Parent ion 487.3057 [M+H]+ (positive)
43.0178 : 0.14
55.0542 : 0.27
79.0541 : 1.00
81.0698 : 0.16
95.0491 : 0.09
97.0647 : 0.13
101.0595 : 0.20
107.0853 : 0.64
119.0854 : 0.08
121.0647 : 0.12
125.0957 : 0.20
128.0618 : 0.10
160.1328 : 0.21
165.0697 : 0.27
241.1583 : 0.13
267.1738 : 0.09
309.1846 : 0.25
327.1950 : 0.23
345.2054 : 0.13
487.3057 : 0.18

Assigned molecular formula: C29H42O6. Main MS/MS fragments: 107.0853 C8H11+; 79.0541 C6H7+; 55.0542 C4H7+. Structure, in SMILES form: CC12CCC(=O)C=C1CCC1C2C(O)CC2(C)C1CCC2(O)C(=O)COC(=O)CCC1CCCC1. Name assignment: Hydrocortisone cypionate. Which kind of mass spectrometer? Orbitrap ID-X, MSn scans merged into one pseudo-MS2. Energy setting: NCE 20/30/40/60 merged.
